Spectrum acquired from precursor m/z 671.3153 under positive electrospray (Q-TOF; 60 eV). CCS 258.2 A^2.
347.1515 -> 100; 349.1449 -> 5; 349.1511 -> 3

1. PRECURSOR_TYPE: [2M+Na]+
2. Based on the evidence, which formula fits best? C15H24N4O2S
3. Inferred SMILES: CC(C)c1cc(C(=O)N2CSCC2C(=O)NC(C)(C)C)n[nH]1
4. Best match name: N-tert-butyl-3-[5-(propan-2-yl)-1H-pyrazole-3-carbonyl]-1,3-thiazolidine-4-carboxamide
